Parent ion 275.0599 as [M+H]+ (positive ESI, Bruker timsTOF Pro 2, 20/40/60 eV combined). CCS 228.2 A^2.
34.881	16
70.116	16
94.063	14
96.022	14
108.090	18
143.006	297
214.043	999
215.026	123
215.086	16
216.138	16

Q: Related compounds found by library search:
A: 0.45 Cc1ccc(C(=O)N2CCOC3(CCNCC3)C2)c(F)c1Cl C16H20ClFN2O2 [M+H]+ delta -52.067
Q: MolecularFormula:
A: C11H12ClFN2O3
Q: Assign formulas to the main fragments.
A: 214.043 C10H10ClFNO+, 143.006 C7H5ClF+
Q: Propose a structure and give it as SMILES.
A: NC(=O)OCCNC(=O)Cc1ccc(F)cc1Cl
